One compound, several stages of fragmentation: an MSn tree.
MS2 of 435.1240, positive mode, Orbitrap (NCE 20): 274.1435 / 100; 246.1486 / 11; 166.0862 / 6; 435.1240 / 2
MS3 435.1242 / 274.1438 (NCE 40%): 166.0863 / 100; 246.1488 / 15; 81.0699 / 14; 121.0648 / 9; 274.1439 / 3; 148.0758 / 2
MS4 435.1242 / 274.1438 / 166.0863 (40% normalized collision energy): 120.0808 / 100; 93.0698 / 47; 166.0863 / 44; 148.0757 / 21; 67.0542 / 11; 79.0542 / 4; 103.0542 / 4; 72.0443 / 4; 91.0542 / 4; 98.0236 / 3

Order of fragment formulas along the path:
C22H25Cl2N2O3+, minus C6H5Cl2N gives C16H20NO3+, minus C7H8O gives C9H12NO2+
Adduct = [M+H]+
Formula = C22H24Cl2N2O3
Smiles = O=C(Nc1ccc(Cl)c(Cl)c1)C1CCC(N2C(=O)C3C4CCC(C4)C3C2=O)CC1
